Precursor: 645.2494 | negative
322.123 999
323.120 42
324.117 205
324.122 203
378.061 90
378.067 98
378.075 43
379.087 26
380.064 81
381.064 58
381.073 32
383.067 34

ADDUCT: [2M-H]-
FORMULA: C17H22ClNO3
INSTRUMENT: Bruker timsTOF Pro 2
COLLISION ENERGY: 20 eV
CCS: 259.9
